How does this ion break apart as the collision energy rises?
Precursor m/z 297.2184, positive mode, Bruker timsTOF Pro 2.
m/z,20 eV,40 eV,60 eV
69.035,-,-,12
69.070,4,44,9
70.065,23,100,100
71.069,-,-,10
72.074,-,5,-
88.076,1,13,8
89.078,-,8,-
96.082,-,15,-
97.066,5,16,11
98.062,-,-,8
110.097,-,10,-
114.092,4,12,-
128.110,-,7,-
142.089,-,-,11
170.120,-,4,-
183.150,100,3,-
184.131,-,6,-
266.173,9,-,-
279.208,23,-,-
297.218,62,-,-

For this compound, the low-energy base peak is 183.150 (C10H19N2O+) and the high-energy base peak is 70.065 (C4H8N+).
ADDUCT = [M+H]+
FRAGMENTS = 279.208 C16H27N2O2+, 183.150 C10H19N2O+, 114.092 C6H12NO+, 110.097 C7H12N+, 97.066 C6H9O+, 96.082 C6H10N+, 88.076 C4H10NO+, 70.065 C4H8N+
FORMULA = C16H28N2O3
SMILES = CN(CC(O)CNC(=O)C1(C)CCC1)C(=O)C1(C)CCC1
